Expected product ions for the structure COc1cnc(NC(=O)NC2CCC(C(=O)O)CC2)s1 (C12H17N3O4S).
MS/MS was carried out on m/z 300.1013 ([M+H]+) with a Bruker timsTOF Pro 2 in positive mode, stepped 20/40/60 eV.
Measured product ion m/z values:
{81.070, 4} {88.009, 27} {89.007, 5} {116.004, 46} {118.000, 2} {126.092, 3} {131.028, 100} {133.024, 6} {144.102, 6} {157.007, 6} {300.102, 19}
Ion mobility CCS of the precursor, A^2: 164.4
